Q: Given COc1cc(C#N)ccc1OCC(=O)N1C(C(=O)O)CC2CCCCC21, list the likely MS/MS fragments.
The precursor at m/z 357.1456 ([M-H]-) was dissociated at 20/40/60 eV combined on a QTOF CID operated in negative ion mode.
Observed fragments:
high (30-100%) | 133.017 [C7H3NO2-], 148.041 [C8H6NO2-]
mid (5-30%) | 105.022 [C6H3NO-]
